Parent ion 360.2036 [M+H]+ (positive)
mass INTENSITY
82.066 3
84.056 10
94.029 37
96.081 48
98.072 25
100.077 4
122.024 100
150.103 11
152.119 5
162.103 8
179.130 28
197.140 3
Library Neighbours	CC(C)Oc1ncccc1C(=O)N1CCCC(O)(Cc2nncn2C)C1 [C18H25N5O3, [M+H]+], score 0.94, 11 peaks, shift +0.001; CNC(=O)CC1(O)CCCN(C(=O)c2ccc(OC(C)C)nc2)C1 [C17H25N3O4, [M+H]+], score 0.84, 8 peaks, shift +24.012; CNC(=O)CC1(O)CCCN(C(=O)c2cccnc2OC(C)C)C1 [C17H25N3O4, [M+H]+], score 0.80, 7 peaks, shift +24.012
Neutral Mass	359.1957
Formula	C18H25N5O3
Precursor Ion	C18H26N5O3+
Fragments	179.130 C9H15N4+, 122.024 C6H4NO2+, 98.072 C4H8N3+, 96.081 C6H10N+, 94.029 C5H4NO+
Groups	amide, alcohol, pyridine, piperidine
Smiles	CC(C)Oc1ccc(C(=O)N2CCCC(O)(Cc3nncn3C)C2)cn1
Instrument	Bruker timsTOF Pro 2
Collision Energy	60 eV
Ccs	192.6
